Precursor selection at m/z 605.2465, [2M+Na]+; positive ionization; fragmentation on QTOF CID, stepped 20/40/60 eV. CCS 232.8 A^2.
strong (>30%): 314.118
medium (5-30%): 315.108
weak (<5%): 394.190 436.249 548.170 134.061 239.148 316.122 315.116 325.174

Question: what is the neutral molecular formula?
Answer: C16H21NO2S
Question: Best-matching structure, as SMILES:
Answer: C#CCCCS(=O)(=O)N1CC(C)(C)C1c1ccccc1
